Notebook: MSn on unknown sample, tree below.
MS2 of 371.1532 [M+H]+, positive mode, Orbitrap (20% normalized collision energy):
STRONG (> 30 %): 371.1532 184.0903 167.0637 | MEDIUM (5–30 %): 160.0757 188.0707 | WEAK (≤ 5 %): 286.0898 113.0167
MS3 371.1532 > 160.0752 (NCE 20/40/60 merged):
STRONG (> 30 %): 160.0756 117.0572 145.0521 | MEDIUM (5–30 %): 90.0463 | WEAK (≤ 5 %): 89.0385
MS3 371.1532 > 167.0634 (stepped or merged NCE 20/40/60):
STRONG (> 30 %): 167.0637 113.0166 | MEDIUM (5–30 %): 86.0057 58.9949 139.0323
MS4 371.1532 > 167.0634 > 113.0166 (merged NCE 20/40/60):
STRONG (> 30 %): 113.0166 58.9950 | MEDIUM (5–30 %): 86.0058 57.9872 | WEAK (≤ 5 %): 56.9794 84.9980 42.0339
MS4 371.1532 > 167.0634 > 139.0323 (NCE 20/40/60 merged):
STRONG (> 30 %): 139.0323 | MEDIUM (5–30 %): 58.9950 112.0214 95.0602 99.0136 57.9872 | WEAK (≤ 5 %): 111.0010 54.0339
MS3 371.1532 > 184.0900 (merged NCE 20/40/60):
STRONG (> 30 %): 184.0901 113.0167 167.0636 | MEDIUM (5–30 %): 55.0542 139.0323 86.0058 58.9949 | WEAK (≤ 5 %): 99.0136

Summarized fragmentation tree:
C19H23N4O2S+ -(C9H13N3OS)-> C10H10NO+
C19H23N4O2S+ -(C11H12N2O2)-> C8H11N2S+ -(C4H6)-> C4H5N2S+
C19H23N4O2S+ -(C11H12N2O2)-> C8H11N2S+ -(C2H4)-> C6H7N2S+
C19H23N4O2S+ -(C11H9NO2)-> C8H14N3S+
- Top-ranked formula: C19H22N4O2S
- What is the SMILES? COc1ccc2[nH]cc(CC(=O)NC3CCN(c4nccs4)CC3)c2c1
